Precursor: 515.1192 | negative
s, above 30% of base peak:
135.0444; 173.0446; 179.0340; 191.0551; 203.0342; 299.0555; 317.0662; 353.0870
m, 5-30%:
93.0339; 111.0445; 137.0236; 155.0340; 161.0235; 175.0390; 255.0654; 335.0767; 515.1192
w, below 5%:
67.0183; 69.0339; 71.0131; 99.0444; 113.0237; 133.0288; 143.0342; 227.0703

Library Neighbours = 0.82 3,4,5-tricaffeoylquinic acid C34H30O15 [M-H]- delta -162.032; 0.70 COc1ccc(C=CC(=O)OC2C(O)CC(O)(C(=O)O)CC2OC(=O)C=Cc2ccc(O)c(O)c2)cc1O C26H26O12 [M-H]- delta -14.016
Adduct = [M-H]-
Neutral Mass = 516.1268
Formula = C25H24O12
Fragments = 353.0870 C16H17O9-; 317.0662 C16H13O7-; 299.0555 C16H11O6-; 203.0342 C11H7O4-; 191.0551 C7H11O6-; 179.0340 C9H7O4-; 173.0446 C7H9O5-; 135.0444 C8H7O2-
Neutral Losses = C9H6O3 (a caffeoyl unit) to 353.0870
Diagnostic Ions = 191.0551 = quinate; 179.0340 = caffeate
Np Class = Shikimates and Phenylpropanoids / Phenylpropanoids (C6-C3) / Cinnamic acids and derivatives
Name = 1,4-Dicaffeoylquinic acid
Smiles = O=C(C=Cc1ccc(O)c(O)c1)OC1C(O)CC(OC(=O)C=Cc2ccc(O)c(O)c2)(C(=O)O)CC1O
Reported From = Echinacea angustifolia, Echinacea purpurea, among others
Instrument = Orbitrap ID-X
Collision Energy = stepped or merged NCE 20/30/60
